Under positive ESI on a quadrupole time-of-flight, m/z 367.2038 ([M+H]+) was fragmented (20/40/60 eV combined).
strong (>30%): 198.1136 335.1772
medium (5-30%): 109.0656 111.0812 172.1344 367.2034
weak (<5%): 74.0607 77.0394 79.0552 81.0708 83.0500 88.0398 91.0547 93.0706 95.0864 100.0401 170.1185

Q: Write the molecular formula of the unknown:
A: C19H27FN2O4
Q: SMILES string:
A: COC(CNC(=O)N1CCOCC2(CCOCC2)C1)c1ccc(F)cc1
Q: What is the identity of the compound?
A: N-[2-(4-fluorophenyl)-2-methoxyethyl]-3,8-dioxa-11-azaspiro[5.6]dodecane-11-carboxamide
